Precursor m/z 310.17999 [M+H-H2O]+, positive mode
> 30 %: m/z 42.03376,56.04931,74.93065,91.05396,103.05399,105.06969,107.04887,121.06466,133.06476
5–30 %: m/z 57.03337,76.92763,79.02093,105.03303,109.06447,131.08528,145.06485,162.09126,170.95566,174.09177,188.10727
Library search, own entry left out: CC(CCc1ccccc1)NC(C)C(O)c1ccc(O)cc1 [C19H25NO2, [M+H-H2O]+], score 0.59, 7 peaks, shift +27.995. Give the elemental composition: C20H25NO3. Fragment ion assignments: 105.06969 C8H9+, 91.05396 C7H7+, 42.03376 C2H4N+. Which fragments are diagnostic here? 91.05396 = benzyl/tropylium. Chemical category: Piperidines / Phenylpiperidines. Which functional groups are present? phenol; alcohol; tertiary amine; benzene ring; piperidine. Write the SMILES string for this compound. CC(C(O)c1ccc(O)cc1)N1CCC(O)(c2ccccc2)CC1. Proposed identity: Traxoprodil. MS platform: Orbitrap ID-X. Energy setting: NCE 60%.
